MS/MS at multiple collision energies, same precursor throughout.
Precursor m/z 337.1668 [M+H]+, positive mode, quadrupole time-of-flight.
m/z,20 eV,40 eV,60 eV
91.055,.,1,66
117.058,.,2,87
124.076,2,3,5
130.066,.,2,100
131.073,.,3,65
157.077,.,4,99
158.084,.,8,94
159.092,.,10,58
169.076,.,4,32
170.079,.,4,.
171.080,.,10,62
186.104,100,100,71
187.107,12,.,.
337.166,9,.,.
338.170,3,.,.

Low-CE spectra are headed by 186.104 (C11H12N3+); high-CE spectra are headed by 130.066 (C9H8N+).
{"fragments": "186.104 C11H12N3+; 169.076 C11H9N2+; 159.092 C10H11N2+; 158.084 C10H10N2+; 157.077 C10H9N2+; 131.073 C9H9N+; 130.066 C9H8N+; 117.058 C8H7N+", "formula": "C19H20N4O2", "smiles": "O=C(CNc1cc(-n2cccn2)ccc1C)Nc1ccccc1OC"}
